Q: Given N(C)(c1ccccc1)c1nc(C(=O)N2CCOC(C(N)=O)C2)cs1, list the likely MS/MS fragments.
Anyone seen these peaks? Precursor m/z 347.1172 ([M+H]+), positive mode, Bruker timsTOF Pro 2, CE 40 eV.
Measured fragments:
235.054:3 217.044:100[C11H9N2OS+] 189.049:64[C10H9N2S+] 162.038:5 161.018:6[C8H5N2S+] 149.030:7 148.022:3 118.066:16
